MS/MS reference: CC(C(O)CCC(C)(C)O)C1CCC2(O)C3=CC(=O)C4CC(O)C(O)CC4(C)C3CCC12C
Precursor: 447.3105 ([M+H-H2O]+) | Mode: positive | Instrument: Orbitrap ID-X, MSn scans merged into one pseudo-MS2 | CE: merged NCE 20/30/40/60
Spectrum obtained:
m/z 447.3103 I 219; m/z 429.3007 I 840; m/z 411.2902 I 341; m/z 331.2272 I 442; m/z 303.1957 I 999; m/z 302.1879 I 158
m/z 301.1802 I 744; m/z 285.1851 I 220; m/z 283.1696 I 105; m/z 109.1011 I 398; m/z 99.0803 I 531; m/z 93.0697 I 93
m/z 81.0697 I 374; m/z 69.0697 I 87; m/z 67.0541 I 205
